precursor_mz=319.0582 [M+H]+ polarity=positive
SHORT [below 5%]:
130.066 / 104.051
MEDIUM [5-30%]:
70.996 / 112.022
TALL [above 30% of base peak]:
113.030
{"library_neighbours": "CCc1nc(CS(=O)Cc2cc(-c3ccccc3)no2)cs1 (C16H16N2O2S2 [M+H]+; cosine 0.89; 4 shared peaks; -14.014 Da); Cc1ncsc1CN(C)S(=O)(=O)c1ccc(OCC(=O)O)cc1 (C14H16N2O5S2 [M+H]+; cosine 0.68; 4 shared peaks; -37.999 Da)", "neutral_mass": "318.0497", "formula": "C15H14N2O2S2", "groups": "benzene ring, thiazole", "smiles": "n1c(CS(=O)Cc2cc(-c3ccccc3)no2)csc1C", "instrument": "Bruker timsTOF Pro 2", "collision_energy": "60 eV", "ccs": "165.0"}
